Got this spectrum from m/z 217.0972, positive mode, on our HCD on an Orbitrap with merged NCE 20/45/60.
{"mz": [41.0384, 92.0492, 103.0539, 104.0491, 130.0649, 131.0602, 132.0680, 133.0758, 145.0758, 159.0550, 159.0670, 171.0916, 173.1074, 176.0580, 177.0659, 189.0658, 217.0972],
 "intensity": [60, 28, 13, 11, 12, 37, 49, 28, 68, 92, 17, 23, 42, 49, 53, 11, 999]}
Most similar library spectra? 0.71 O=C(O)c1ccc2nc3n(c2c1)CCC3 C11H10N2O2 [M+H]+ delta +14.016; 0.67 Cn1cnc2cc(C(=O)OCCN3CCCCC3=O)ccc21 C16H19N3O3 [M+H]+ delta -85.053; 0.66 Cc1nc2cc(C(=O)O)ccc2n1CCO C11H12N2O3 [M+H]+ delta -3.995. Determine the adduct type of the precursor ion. [M+H]+. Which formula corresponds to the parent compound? C12H12N2O2. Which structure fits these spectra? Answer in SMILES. Cc1nc2cc(C(=O)O)ccc2n1C1CC1.
